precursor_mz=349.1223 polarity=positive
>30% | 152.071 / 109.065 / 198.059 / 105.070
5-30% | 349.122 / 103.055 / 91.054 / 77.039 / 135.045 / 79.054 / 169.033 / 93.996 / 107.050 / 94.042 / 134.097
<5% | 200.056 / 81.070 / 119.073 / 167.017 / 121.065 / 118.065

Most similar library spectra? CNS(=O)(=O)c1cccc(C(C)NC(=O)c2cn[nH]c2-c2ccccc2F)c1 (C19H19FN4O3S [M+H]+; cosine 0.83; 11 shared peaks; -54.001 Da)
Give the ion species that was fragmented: [M+H]+
Molecule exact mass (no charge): 348.1144
Which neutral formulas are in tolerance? C17H20N2O4S (+1.9 ppm), C13H19F2N4O3P (-3.6 ppm), C11H22F2N2O6S (-4.7 ppm), C19H18F2O4 (-6.6 ppm); 91 CHNOPSFCl formulas within 10 ppm
Formula: C17H20N2O4S
Looking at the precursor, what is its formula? C17H21N2O4S+
Structural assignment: CNS(=O)(=O)c1cccc(C(C)NC(=O)c2ccc(C)c(O)c2)c1
Which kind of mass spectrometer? Bruker timsTOF Pro 2
Collision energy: stepped 20/40/60 eV
Collision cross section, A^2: 186.1
